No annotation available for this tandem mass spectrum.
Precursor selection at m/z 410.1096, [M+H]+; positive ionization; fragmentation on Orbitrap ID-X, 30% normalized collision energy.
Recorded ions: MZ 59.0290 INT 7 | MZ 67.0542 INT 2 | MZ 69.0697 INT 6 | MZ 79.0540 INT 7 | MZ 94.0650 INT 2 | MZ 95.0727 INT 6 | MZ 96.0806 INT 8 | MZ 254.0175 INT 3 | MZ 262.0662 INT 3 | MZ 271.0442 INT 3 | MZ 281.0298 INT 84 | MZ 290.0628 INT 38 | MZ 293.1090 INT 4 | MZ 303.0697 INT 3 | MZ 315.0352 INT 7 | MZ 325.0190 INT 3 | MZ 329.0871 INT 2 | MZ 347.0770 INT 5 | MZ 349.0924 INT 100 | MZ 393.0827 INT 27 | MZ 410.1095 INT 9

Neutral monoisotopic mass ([M+H]+): 410.1096 - 1.0073 = 409.1023 Da
93 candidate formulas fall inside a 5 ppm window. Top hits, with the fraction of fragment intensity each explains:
C10H25FN5O5PS2 +1.1 ppm, 52%
C12H20F5N5OS2 -1.5 ppm, 24%
C14H18F3N5O4S -2.0 ppm, 55%
C19H18ClF2N3O3 +4.5 ppm, 88%
The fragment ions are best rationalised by C19H18ClF2N3O3 (delta +4.5 ppm, RDBE 11).
Given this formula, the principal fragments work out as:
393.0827 C19H16ClF2N2O3+, loss of ammonia (H3N)
349.0924 C18H16ClF2N2O+, loss of CH3NO2
315.0352 C13H10ClF2N2O3+, loss of C6H9N
290.0628 C15H10F2NO3+, loss of C4H9ClN2
281.0298 C13H8ClF2N2O+, loss of C6H11NO2
96.0806 C6H10N+, loss of C13H9ClF2N2O3
79.0540 C6H7+, loss of C13H12ClF2N3O3
Which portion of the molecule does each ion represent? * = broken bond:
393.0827 *C1CN(c2c(F)cc3c(=O)c(C(=O)O)cn(C4CC4F)c3c2Cl)CC12CC2
349.0924 *c1cn(C2CC2F)c2c(Cl)c(N3CC(*)C4(CC4)C3)c(F)cc2c1=O
315.0352 *N(*)c1c(F)cc2c(=O)c(C(=O)O)cn(C3CC3F)c2c1Cl
Identification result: Sitafloxacin (C19H18ClF2N3O3) with SMILES NC1CN(c2c(F)cc3c(=O)c(C(=O)O)cn(C4CC4F)c3c2Cl)CC12CC2.
Q: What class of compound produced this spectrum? Organoheterocyclic compounds > Quinolines and derivatives > Quinoline carboxylic acids
